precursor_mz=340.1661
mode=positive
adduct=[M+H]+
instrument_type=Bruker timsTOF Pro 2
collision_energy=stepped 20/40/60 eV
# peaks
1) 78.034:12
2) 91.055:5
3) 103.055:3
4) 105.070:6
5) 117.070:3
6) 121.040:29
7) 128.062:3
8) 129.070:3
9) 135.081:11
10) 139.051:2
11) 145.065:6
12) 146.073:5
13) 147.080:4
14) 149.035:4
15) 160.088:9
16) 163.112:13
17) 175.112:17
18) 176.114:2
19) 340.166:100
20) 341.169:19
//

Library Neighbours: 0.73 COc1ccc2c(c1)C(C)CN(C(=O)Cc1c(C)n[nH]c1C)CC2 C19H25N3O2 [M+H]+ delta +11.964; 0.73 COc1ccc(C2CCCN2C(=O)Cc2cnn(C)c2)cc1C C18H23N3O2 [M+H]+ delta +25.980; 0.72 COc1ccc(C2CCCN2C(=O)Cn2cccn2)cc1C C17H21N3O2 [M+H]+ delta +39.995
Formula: C19H21N3O3
Precursor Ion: C19H22N3O3+
Diagnostic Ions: 91.055 = benzyl/tropylium
Smiles: COc1ccc2c(c1)C(C)CN(C(=O)c1ccc(C(N)=O)cn1)CC2
Name: 6-(8-methoxy-1-methyl-2,3,4,5-tetrahydro-1H-3-benzazepine-3-carbonyl)pyridine-3-carboxamide
